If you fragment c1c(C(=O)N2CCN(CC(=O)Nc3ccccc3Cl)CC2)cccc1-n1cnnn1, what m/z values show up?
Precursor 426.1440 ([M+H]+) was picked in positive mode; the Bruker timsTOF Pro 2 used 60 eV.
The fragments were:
Product m/z, Relative
90.034, 79
99.092, 3
117.045, 100
145.040, 67
